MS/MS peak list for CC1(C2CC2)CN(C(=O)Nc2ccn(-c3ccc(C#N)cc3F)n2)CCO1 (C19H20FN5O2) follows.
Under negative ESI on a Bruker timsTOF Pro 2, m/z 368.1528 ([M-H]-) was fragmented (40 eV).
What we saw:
m/z=83.0501, abundance=4, ann=C5H7O-; m/z=156.0247, abundance=4; m/z=164.0248, abundance=6, ann=C10H2N3-; m/z=166.0405, abundance=3, ann=C10H4N3-; m/z=180.0442, abundance=8; m/z=181.0519, abundance=100, ann=C10H5N4-; m/z=184.0320, abundance=83, ann=C10H3FN3-; m/z=201.0585, abundance=22, ann=C10H6FN4-; m/z=207.0318, abundance=33; m/z=225.0433, abundance=6; m/z=227.0380, abundance=46, ann=C11H4FN4O-; m/z=368.1525, abundance=5, ann=C19H19FN5O2-
CCS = 196.7
